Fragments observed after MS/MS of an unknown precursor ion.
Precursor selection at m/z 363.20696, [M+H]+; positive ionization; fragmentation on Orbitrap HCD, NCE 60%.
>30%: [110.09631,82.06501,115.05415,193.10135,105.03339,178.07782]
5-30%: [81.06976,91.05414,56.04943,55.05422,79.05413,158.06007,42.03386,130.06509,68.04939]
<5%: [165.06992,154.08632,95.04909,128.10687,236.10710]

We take [M+H]+, so the intact neutral weighs 363.20696 - 1.0073 = 362.1997 Da.
Within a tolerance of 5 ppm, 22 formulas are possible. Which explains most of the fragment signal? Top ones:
C14H28FN6O2P +0.4 ppm, 83%
C23H26N2O2 +0.7 ppm, 100%
C16H26N8S -1.2 ppm, 85%
C16H23FN8O +5.0 ppm, 99%
Result: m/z 154.08632 explained (C8H12NO2+, C23H26N2O2); not explained (C16H23FN8O).
Fragment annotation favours C23H26N2O2, with a +0.7 ppm error and RDBE of 12.
The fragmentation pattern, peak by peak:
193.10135 C15H13+, loss of C8H14N2O2
178.07782 C14H10+, loss of C9H17N2O2
115.05415 C9H7+, loss of C14H20N2O2
110.09631 C7H12N+, loss of C16H15NO2
91.05414 C7H7+, loss of C16H20N2O2; benzyl/tropylium
82.06501 C5H8N+, loss of C18H19NO2
81.06976 C6H9+, loss of C17H18N2O2
Structural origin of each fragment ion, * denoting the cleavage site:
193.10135 *CCc1ccccc1C(*)c1ccccc1
178.07782 *Cc1ccccc1C(*)c1ccccc1
110.09631 *C1CN2CCC1CC2
82.06501 *C1CCN(*)CC1
Top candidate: Solifenacin, C23H26N2O2, SMILES O=C(OC1CN2CCC1CC2)N1CCc2ccccc2C1c1ccccc1
WARNING: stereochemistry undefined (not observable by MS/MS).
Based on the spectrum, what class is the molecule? Tetrahydroisoquinolines / 1-phenyltetrahydroisoquinolines
